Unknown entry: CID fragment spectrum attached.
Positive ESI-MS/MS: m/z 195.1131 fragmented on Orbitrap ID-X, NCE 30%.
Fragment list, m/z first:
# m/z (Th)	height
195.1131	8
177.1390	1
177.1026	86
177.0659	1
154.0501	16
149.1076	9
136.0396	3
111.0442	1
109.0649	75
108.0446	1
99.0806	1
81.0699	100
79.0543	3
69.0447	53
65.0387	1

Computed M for [M+H]+: 195.1131 - 1.0073 = 194.1058
2 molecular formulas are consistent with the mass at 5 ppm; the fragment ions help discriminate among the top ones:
C10H14N2O2 +1.5 ppm, 95%
C7H15FN2O3 -4.4 ppm, 0%
Fragment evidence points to C10H14N2O2; deviation +1.5 ppm, 5 rings plus double bonds.
Key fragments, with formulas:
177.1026 C10H13N2O+, loss of water (H2O)
149.1076 C9H13N2+, loss of formic acid (or H2O + CO) (CH2O2)
109.0649 C7H9O+, loss of C3H6N2O
81.0699 C6H9+, loss of C4H6N2O2
79.0543 C6H7+, loss of C4H8N2O2
69.0447 C3H5N2+, loss of C7H10O2
Record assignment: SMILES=O=C(O)C1CCCCC1n1cccn1; formula=C10H14N2O2
